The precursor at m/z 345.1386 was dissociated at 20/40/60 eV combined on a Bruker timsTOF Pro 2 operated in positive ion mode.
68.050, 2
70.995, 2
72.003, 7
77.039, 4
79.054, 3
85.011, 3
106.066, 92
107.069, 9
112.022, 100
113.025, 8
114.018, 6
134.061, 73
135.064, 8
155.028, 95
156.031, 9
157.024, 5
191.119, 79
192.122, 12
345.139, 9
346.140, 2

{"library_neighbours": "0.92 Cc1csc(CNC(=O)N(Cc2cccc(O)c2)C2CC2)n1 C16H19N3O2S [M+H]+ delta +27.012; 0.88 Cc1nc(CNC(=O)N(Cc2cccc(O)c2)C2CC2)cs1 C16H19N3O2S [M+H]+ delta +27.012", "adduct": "[M+H]+", "neutral_mass": "344.1307", "formula": "C17H20N4O2S", "fragments": "155.028 C6H7N2OS+, 112.022 C5H6NS+, 106.066 C7H8N+", "groups": "amide; urea; benzene ring; thiazole", "smiles": "c1sc(CNC(=O)N(Cc2ccc(C(N)=O)cc2)C2CC2)nc1C"}
